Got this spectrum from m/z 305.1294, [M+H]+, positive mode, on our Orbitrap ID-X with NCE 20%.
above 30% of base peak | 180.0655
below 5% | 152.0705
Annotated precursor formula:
C16H18FN2O3+
Product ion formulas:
180.0655 C9H10NO3+; 152.0705 C8H10NO2+
What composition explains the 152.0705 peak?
C8H10NO2+
Formula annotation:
C16H17FN2O3
Can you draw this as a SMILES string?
Cc1c(OCC(=O)NCc2ccccc2F)c(=O)ccn1C
